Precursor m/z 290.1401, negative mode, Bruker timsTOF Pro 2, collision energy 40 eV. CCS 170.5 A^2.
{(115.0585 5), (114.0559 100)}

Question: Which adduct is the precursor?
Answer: [M-H]-
Question: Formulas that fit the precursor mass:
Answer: C16H21NO4 (+1.1 ppm), C14H23F2NOS (+1.8 ppm), C17H17N5 (-3.5 ppm), C11H22ClN5O2 (+4.0 ppm), C14H26FNS2 (-5.8 ppm); 17 CHNOPSFCl formulas within 10 ppm
Question: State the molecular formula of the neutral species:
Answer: C16H21NO4
Question: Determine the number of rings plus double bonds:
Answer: 7
Question: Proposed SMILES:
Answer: CC(C)Oc1ccccc1CC(=O)N1CCCC1C(=O)O
